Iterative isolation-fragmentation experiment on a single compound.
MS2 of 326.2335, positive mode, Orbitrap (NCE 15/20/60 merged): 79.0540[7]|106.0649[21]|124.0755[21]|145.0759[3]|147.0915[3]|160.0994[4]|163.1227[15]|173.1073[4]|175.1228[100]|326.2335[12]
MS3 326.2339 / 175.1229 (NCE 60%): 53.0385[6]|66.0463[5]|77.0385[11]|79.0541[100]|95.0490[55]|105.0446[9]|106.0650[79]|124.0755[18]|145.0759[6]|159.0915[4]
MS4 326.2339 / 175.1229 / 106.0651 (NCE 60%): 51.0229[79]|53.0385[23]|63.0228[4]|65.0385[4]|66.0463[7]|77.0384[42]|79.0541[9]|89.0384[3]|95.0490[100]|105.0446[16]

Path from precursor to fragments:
C19H28N5+, minus C8H13N3 gives C11H15N2+, minus C4H7N gives C7H8N+
Q: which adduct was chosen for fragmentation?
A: [M+H]+
Q: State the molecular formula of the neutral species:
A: C19H27N5
Q: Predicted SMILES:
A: Cc1ccc(CNc2nccc(C(C)(C)C)n2)c(N2CCCC2)n1
